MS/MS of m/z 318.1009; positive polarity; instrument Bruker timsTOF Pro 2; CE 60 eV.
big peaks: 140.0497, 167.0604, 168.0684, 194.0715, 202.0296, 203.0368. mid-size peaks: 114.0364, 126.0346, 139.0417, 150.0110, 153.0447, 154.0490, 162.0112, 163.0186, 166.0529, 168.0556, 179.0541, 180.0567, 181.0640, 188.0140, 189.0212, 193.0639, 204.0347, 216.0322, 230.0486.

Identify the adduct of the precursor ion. [M+H]+. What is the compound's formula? C16H16ClN3O2. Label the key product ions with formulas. 204.0347 C10H7ClN3+, 203.0368 C11H8ClN2+, 194.0715 C12H8N3+, 189.0212 C10H6ClN2+, 168.0684 C11H8N2+, 167.0604 C11H7N2+, 166.0529 C11H6N2+, 153.0447 C10H5N2+. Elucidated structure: COCC1CN(c2c(C#N)cnc3c(Cl)cccc23)CCO1.
